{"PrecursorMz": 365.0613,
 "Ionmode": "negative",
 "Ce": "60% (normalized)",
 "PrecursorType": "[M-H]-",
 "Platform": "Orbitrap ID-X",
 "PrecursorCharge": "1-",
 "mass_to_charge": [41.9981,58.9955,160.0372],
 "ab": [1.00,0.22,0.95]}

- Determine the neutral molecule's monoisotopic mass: 366.0684
- Candidate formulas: C14H17F3N2O2S2 (+0.6 ppm), C16H12F6O3 (-1.3 ppm), C27H10O2 (+1.4 ppm), C19H20ClFS2 (+1.9 ppm), C22H10F4O (+4.9 ppm); 82 CHNOPSFCl formulas within 5 ppm
- Elemental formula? C14H17F3N2O2S2
- What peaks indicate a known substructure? 41.9981 = cyanate
- What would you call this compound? 1-[(6-Hydroxy-1,4-dithiepan-6-yl)methyl]-3-[4-(trifluoromethyl)phenyl]urea
- Structure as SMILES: S1CCSCC(O)(CNC(=O)Nc2ccc(C(F)(F)F)cc2)C1
